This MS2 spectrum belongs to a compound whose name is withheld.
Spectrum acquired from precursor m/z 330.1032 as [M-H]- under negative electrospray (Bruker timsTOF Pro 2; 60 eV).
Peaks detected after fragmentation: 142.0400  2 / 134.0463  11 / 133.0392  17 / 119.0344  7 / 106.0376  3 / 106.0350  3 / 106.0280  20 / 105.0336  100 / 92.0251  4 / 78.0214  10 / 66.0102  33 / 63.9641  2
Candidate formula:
C15H17N5O2S
Proposed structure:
CC(C)(C)c1ccccc1S(=O)(=O)Nc1nc2ncccn2n1
